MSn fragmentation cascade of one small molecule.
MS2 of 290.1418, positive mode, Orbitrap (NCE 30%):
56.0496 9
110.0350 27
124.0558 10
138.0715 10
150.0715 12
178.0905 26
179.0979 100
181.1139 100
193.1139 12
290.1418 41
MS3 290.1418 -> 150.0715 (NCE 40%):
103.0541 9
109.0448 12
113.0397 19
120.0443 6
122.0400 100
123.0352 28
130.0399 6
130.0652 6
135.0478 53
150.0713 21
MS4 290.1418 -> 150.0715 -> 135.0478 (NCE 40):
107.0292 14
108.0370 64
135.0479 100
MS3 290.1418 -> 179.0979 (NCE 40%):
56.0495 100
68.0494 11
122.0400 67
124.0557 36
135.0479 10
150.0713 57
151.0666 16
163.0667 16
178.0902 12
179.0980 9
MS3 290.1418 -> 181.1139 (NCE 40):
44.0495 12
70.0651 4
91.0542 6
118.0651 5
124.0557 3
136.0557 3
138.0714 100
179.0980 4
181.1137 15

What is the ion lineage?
C14H17FN5O+ -(C5H8N4O)-> C9H9FN+ -(CH3)-> C8H6FN+
C14H17FN5O+ -(C4H5N3O)-> C10H12FN2+
C14H17FN5O+ -(C4H3N3O)-> C10H14FN2+
Adduct	[M+H]+
Formula	C14H16FN5O
Smiles	O=C(Cn1cncn1)N1CCN(c2ccccc2F)CC1
